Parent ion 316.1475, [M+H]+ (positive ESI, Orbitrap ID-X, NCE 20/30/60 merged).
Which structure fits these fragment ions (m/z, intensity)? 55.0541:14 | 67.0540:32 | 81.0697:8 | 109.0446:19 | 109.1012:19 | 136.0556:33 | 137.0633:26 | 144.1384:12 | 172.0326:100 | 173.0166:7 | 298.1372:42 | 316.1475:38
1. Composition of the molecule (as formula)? C16H23ClFNO2
2. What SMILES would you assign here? OCC(NCC(O)c1ccc(F)cc1Cl)C1CCCCC1
